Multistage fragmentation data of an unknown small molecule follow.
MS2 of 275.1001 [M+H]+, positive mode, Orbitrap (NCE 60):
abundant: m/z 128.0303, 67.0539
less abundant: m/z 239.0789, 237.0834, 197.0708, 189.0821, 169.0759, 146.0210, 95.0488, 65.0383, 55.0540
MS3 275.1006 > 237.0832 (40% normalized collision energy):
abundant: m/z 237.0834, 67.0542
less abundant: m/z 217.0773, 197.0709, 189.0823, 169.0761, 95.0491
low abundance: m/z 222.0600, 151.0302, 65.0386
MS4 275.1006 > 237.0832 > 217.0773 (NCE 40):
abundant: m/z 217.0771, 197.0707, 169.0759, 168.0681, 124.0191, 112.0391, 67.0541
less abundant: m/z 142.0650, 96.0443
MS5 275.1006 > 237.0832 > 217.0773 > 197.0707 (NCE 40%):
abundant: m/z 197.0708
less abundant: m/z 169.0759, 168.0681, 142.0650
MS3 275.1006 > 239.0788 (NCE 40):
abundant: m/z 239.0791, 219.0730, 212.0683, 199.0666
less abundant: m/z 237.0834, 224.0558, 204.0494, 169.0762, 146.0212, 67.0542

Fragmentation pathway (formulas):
C12H14F3N2O2+ -(FH3O)-> C12H11F2N2O+ -(FH)-> C12H10FN2O+ -(FH)-> C12H9N2O+
C12H14F3N2O2+ -(H4O2)-> C12H10F3N2+
{"formula": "C12H13F3N2O2", "smiles": "CC1CN(c2ncccc2C(F)(F)F)CC1C(=O)O"}
